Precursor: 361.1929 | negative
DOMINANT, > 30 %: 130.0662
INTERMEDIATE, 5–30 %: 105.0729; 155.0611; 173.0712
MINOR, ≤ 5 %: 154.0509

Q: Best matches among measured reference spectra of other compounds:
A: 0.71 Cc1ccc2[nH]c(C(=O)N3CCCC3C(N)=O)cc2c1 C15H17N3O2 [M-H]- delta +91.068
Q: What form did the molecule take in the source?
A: [M-H]-
Q: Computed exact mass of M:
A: 362.1994
Q: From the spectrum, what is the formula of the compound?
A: C23H26N2O2
Q: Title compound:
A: 1-(6-methyl-1H-indole-2-carbonyl)-4-[(3-methylphenyl)methyl]piperidin-4-ol
Q: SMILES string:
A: Cc1cccc(CC2(O)CCN(C(=O)c3cc4ccc(C)cc4[nH]3)CC2)c1
Q: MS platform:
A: Bruker timsTOF Pro 2
Q: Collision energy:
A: 60 eV
Q: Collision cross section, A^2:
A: 197.9
